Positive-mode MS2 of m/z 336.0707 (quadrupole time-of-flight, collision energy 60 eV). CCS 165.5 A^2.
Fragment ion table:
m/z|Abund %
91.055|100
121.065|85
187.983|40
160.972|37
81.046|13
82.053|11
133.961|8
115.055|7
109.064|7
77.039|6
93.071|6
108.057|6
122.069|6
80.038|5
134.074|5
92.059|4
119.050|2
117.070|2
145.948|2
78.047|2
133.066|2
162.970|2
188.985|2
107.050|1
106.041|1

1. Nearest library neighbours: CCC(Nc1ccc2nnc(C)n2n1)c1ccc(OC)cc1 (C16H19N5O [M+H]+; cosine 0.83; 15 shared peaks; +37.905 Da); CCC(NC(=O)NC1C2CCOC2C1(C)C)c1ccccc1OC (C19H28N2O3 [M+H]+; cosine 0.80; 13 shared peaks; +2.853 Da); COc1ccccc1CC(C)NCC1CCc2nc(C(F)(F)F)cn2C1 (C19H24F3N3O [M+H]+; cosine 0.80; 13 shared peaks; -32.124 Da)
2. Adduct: [M+H]+
3. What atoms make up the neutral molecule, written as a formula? C15H18BrN3O
4. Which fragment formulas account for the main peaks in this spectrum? 187.983 C5H7BrN3+; 121.065 C8H9O+; 91.055 C7H7+
5. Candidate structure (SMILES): CCC(c1ccccc1OC)N(C)c1ncncc1Br
6. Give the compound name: 5-bromo-N-[1-(2-methoxyphenyl)propyl]-N-methylpyrimidin-4-amine
